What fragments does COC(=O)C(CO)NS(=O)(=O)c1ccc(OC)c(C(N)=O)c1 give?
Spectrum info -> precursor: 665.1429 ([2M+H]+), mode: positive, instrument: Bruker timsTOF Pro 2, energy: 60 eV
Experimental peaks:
dominant: 102.056 [C4H8NO2+]	150.056 [C8H8NO2+]	214.017 [C8H8NO4S+]	215.001	216.033 [C8H10NO4S+]
intermediate: 256.028 [C10H10NO5S+]	316.049 [C12H14NO7S+]
